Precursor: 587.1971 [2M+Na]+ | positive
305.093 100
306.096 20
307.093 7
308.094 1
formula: C13H18N2O3S
instrument: Bruker timsTOF Pro 2
collision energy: 20 eV
ccs: 240.8
